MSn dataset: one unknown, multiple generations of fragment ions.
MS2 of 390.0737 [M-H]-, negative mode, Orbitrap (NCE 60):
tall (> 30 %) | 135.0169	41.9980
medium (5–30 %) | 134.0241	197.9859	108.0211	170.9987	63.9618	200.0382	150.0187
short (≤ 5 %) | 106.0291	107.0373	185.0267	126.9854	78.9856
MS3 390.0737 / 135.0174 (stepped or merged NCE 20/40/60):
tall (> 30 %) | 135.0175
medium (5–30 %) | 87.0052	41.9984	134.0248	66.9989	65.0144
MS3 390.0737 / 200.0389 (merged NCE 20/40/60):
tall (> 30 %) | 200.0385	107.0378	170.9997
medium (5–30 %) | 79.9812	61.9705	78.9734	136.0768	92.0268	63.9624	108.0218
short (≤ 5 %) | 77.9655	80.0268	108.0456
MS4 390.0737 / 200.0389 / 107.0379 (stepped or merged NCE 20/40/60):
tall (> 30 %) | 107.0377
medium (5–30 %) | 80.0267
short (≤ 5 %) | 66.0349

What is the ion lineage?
C15H15F3N3O4S-, minus C11H13NO4S gives C4H2F3N2-
C15H15F3N3O4S-, minus C7H5F3N2O gives C8H10NO3S-, minus C2H5O2S gives C6H5NO-
Question: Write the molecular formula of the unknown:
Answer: C15H16F3N3O4S
Question: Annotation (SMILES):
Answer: CCOc1cccc(S(=O)(=O)NC(=O)C(C)n2ccc(C(F)(F)F)n2)c1
